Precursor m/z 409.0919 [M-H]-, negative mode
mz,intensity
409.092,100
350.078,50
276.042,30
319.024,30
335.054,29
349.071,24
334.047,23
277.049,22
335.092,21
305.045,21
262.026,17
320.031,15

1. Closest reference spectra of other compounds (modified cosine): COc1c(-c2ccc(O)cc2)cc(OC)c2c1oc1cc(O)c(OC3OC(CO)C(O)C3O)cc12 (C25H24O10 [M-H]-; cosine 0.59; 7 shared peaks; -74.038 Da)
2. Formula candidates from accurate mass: C22H18O8 (-2.4 ppm), C12H19ClF4N4O5 (+2.8 ppm), C13H26ClF2N2O4PS (-3.8 ppm), C14H26Cl2F2N2O3S (-4.3 ppm); 116 CHNOPSFCl formulas within 5 ppm
3. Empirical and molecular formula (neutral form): C22H18O8
4. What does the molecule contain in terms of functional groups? lactone, phenol, methoxy, benzene ring
5. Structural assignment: COc1cc(-c2c3c(c(O)c4cc5c(cc24)OCO5)COC3=O)cc(OC)c1OC
6. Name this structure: Dehydropodophyllotoxin
7. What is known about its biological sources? Hernandia ovigera, Hernandia guianensis, Condea verticillata, Sinopodophyllum hexandrum, among others
8. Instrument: Orbitrap ID-X
9. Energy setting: merged NCE 20/30/60
